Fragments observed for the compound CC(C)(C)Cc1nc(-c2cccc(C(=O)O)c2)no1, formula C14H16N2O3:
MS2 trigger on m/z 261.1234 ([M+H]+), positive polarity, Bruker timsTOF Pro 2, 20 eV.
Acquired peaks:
| m/e | Abundance (%) |
| --- | --- |
| 71.0858 | 33.9 |
| 99.0807 | 100.0 |
| 145.0404 | 11.5 |
| 163.0508 | 29.7 |
| 261.1230 | 68.4 |
